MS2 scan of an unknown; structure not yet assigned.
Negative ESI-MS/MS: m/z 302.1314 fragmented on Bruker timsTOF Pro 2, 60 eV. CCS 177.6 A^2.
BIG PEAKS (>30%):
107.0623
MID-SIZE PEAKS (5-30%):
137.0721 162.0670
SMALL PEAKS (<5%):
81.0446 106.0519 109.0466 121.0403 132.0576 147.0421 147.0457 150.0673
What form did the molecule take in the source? [M-H]-
What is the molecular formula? C16H18FN3O2
SMILES: O=C(NCCc1cccc(F)c1)c1c[nH]nc1C1CCOC1
